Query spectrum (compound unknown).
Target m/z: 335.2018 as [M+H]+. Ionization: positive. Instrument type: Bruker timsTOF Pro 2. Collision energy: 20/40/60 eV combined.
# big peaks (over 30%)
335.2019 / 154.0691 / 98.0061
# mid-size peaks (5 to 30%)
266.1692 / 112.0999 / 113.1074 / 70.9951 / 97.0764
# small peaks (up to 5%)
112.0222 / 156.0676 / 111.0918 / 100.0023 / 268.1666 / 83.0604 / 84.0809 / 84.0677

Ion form [M+H]+; neutral M computed as 335.2018 - 1.0073 = 334.1945.
Even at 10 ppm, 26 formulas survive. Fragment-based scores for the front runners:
C16H26N6S +1.7 ppm, 98%
C13H27FN6OS -1.8 ppm, 98%
C15H30N2O4S +5.7 ppm, 85%
C16H31FN2S2 +9.7 ppm, 84%
Parsimony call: C16H26N6S (+1.7 ppm, RDBE 7) beats C13H27FN6OS, which covers the fragments equally but needs more heteroatom kinds.
Taking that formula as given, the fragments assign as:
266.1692 C14H24N3S+, loss of C2H3N3
154.0691 C8H12NS+, loss of C8H15N5
113.1074 C6H13N2+, loss of C10H14N4S
112.0999 C6H12N2+, loss of C10H15N4S
98.0061 C4H4NS+, loss of C12H23N5
Product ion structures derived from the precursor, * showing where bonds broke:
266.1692 *CCN1CCN(Cc2csc(C(C)(C)C)n2)CC1
154.0691 *Cc1csc(C(C)(C)C)n1
98.0061 *Cc1csc(*)n1
Spectrum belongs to 1-[(2-tert-butyl-1,3-thiazol-4-yl)methyl]-4-[2-(1H-1,2,4-triazol-1-yl)ethyl]piperazine (C16H26N6S); structure given as CC(C)(C)c1nc(CN2CCN(CCn3cncn3)CC2)cs1.
